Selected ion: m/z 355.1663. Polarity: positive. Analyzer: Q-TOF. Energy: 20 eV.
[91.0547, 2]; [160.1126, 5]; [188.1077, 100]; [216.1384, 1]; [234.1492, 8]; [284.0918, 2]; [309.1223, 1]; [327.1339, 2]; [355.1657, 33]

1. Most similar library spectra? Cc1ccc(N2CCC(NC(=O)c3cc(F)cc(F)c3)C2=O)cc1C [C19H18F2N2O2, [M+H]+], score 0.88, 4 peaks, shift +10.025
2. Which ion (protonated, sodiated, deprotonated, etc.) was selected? [M+H]+
3. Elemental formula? C20H22N2O4
4. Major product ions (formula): 188.1077 C12H14NO+; 160.1126 C11H14N+
5. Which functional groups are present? ester; amide; benzene ring; pyridine; pyrrolidine
6. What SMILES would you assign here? c1cnc(OCC)c(C(=O)OCc2ccc(C(=O)N3CCCC3)cc2)c1
